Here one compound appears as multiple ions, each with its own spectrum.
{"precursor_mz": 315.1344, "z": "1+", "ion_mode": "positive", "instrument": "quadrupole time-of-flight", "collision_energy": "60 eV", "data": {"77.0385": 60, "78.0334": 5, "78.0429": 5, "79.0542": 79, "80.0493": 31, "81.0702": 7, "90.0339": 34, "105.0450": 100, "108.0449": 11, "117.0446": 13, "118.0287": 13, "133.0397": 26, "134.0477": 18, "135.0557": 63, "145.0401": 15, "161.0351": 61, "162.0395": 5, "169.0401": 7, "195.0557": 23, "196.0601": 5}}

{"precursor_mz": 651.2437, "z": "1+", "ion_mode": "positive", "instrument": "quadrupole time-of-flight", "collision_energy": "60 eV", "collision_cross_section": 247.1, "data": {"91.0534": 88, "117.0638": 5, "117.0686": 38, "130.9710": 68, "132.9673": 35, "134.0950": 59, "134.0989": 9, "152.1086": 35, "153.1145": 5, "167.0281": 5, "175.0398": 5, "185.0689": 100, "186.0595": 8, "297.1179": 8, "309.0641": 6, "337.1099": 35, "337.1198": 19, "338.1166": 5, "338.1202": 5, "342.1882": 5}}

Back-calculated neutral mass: 314.1271 from 315.1344 as [M+H]+; 314.1272 from 651.2437 as [2M+Na]+.
Formula: C17H18N2O4
Fragments: from the [2M+Na]+ precursor, 185.0689 C9H10N2NaO+, 91.0534 C7H7+
Smiles: CCOc1ccc(C#N)cc1NC(=O)C1CC=CCC1C(=O)O
